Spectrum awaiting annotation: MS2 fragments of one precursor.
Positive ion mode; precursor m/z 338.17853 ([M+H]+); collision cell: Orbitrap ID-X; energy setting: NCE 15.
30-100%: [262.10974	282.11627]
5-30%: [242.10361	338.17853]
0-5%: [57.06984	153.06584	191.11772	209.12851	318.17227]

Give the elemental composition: C16H21F2N5O
Structural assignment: C(=O)(Nc1c(C(F)F)n[nH]c1C)c1cc(C2CC2)n(C(C)(C)C)n1
